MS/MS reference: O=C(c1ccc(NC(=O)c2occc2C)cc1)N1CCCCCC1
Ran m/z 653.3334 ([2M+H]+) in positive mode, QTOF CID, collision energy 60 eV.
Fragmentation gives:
Strong (> 30 %) at m/z 228.0660, 327.1709.
Medium (5–30 %) at m/z 121.0287, 126.0917.
Weak (≤ 5 %) at m/z 83.0859, 98.0965, 109.0291.
